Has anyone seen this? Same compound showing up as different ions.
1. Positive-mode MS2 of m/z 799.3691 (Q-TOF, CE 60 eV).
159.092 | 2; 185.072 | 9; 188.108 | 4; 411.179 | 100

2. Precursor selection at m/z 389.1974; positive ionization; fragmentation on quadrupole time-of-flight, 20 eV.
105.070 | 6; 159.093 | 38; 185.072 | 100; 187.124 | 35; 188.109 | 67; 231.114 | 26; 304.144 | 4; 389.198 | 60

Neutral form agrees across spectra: 388.1899 from 799.3691 as [2M+Na]+; 388.1901 from 389.1974 as [M+H]+.
FORMULA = C23H24N4O2
FRAGMENTS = from the [M+H]+ precursor, 231.114 C13H15N2O2+, 188.109 C12H14NO+, 187.124 C12H15N2+, 185.072 C11H9N2O+, 159.093 C10H11N2+
SMILES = Cc1nn(-c2ccccc2)cc1C(=O)NCc1ccccc1CN1CCCC1=O
